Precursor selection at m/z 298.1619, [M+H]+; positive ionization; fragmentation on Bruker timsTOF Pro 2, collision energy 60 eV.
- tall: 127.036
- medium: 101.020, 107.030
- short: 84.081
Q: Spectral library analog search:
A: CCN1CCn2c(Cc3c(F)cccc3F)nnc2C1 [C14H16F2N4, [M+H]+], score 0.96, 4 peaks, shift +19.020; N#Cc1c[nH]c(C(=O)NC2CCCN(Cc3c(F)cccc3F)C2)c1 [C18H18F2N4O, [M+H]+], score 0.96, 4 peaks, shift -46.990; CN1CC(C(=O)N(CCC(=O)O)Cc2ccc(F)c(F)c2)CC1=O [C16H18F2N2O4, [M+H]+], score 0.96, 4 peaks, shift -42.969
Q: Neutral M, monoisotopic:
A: 297.1540
Q: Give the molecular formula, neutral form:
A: C16H21F2NO2
Q: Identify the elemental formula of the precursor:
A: C16H22F2NO2+
Q: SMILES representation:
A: COCC1CCC1NC(=O)CCCc1cc(F)ccc1F
